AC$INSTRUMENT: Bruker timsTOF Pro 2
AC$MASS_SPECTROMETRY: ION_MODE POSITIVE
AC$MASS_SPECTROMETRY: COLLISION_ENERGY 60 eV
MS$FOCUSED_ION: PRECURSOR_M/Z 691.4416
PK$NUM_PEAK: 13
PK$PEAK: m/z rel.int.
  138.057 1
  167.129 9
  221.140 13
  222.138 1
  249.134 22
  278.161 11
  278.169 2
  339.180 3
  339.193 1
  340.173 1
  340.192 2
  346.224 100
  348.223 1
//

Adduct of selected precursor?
[2M+H]+
Molecule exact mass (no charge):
345.2165
Determine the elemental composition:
C18H27N5O2
Which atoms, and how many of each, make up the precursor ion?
C36H55N10O4+
Identify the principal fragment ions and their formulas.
346.224 C18H28N5O2+; 249.134 C12H17N4O2+; 221.140 C11H17N4O+
Assigned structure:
CC(C)c1nnc2n1CCN(C(=O)C1CC(=O)N(C3CCCC3)C1)C2
